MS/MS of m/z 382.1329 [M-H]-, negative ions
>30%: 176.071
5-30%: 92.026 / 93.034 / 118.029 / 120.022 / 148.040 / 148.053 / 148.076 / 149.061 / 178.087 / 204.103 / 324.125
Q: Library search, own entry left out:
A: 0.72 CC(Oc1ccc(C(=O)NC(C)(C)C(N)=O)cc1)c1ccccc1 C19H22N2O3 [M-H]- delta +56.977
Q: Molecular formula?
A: C21H21NO6
Q: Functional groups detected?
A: carboxylic acid; amide; benzene ring; pyrrolidine
Q: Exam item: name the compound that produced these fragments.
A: 2-{4-[2-(2,3-dihydro-1,4-benzodioxin-5-yl)pyrrolidine-1-carbonyl]phenoxy}acetic acid
Q: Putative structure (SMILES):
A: C1COc2cccc(C3CCCN3C(=O)c3ccc(OCC(=O)O)cc3)c2O1
Q: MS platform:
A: Bruker timsTOF Pro 2
Q: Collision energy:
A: 60 eV
Q: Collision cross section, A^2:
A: 197.6
